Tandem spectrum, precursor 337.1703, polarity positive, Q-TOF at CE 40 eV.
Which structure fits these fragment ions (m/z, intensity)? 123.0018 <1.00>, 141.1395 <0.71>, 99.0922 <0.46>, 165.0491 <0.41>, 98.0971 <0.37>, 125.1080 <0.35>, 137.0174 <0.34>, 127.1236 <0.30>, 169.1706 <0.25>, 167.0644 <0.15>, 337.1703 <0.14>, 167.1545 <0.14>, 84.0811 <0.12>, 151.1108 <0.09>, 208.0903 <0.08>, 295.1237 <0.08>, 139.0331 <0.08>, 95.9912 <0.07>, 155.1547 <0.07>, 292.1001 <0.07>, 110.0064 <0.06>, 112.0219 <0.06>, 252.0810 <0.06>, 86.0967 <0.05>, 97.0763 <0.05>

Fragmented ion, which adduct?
[M+H]+
What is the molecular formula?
C16H24N4O2S
Give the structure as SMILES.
CC(C)N1CCN(CCCn2c(-c3cccs3)noc2=O)CC1
